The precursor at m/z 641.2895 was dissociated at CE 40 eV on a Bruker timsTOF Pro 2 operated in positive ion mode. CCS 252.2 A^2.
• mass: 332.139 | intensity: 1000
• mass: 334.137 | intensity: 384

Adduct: [2M+Na]+
Neutral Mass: 309.1496
Formula: C17H24ClNO2
